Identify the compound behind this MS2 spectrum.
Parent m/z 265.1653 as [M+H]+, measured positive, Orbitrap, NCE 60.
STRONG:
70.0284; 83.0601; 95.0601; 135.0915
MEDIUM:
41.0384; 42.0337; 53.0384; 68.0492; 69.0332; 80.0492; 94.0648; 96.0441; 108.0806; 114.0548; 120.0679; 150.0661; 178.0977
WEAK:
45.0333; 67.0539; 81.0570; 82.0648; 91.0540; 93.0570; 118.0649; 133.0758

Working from [M+H]+: M = 265.1653 - 1.0073 = 264.1580 Da.
Of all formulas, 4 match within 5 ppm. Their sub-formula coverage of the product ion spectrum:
C13H28OS2 -0.5 ppm, 5%
C8H21ClN8 +1.0 ppm, 37%
C13H20N4O2 -2.3 ppm, 97%
C12H24O6 +2.8 ppm, 5%
Flag: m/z 70.0284 has no C8H21ClN8-derived formula; C13H20N4O2 gives C3H4NO+.
C13H20N4O2 (-2.3 ppm, RDBE 6) gives the best fit to the product ions.
Top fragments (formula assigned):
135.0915 C8H11N2+, loss of C5H10N2O2
114.0548 C5H8NO2+, loss of C8H13N3
95.0601 C5H7N2+, loss of C8H14N2O2
83.0601 C4H7N2+, loss of C9H14N2O2
70.0284 C3H4NO+, loss of C10H17N3O
42.0337 C2H4N+, loss of C11H17N3O2
41.0384 C3H5+, loss of C10H16N4O2
For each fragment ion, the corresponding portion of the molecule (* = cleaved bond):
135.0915 *CCC(C*)n1cc(C)cn1
114.0548 *C(=O)N1CCOCC1
95.0601 *C(*)n1cc(C)cn1
83.0601 *n1cc(C)cn1
Everything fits C1COCCN1C(=O)N1CCC(n2cc(C)cn2)C1, a C13H20N4O2 molecule.
